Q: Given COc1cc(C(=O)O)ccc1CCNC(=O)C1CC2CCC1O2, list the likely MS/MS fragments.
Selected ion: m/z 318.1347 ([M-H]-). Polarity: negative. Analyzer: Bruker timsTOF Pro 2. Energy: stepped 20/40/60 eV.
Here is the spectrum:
major [over 30%]:
259.121; 274.144; 318.134
moderate [5 to 30%]:
118.042; 135.069; 140.072
minor [up to 5%]:
96.045; 106.041
CCS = 194.9
